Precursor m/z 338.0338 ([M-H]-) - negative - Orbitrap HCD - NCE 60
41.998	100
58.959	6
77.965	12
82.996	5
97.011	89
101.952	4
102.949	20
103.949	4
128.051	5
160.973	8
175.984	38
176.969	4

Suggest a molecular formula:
C12H15F2NO4S2
What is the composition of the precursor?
C12H14F2NO4S2-
MS2 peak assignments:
160.973 C5H5O2S2-; 82.996 C4H3S-; 77.965 NO2S-; 41.998 CNO-
Any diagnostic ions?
41.998 = cyanate
Candidate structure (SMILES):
C(F)(F)(C(=O)NS(=O)(=O)c1sccc1C)C1CCOCC1
